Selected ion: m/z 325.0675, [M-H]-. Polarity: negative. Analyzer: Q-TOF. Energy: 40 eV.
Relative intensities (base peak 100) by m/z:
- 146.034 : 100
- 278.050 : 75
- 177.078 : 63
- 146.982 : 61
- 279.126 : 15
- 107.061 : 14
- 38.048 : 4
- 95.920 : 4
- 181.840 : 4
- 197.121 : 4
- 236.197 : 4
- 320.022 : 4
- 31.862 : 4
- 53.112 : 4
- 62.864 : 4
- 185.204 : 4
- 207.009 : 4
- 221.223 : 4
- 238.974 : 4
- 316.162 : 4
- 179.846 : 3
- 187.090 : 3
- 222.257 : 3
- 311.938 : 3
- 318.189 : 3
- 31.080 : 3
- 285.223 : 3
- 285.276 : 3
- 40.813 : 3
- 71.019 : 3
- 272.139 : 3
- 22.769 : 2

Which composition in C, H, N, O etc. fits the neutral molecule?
C14H13ClF2N4O
Please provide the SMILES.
N1(C(=O)c2ccc(F)c(Cl)c2F)CCCCC1c1nc[nH]n1
